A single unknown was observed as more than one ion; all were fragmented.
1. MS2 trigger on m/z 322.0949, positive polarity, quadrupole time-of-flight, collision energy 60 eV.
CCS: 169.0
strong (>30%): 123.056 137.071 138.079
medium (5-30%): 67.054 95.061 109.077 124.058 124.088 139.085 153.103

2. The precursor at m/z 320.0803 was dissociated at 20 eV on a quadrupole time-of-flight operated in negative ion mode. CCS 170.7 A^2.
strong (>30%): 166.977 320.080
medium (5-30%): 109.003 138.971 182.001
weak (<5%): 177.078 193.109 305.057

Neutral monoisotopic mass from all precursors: 321.0876 from 322.0949 as [M+H]+; 321.0876 from 320.0803 as [M-H]-.
{"formula": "C11H14F3N5OS", "fragments": "from the [M+H]+ precursor, 153.103 C8H13N2O+, 137.071 C7H9N2O+, 123.056 C6H7N2O+, 109.077 C6H9N2+, 95.061 C5H7N2+", "smiles": "CCc1nn(C)c(OC)c1CNc1nnc(C(F)(F)F)s1"}
